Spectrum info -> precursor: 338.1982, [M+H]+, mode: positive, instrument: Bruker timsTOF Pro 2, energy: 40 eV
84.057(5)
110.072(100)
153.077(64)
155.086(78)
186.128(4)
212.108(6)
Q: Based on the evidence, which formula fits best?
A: C19H23N5O
Q: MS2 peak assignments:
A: 155.086 C12H11+; 153.077 C6H9N4O+; 110.072 C5H8N3+
Q: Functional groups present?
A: urea; benzene ring
Q: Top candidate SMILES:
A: CC(NC(=O)N(C)CCc1cccc2ccccc12)c1nncn1C
Q: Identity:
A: 1-methyl-3-[1-(4-methyl-4H-1,2,4-triazol-3-yl)ethyl]-1-[2-(naphthalen-1-yl)ethyl]urea
